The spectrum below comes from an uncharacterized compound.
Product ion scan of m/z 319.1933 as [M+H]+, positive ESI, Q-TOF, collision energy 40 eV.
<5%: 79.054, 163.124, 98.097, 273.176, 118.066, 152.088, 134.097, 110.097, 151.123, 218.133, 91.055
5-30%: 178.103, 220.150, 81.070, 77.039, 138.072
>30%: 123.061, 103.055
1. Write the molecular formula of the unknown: C17H23FN4O
2. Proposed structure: OCc1cn(C2CCCCC2NCCc2ccccc2F)nn1
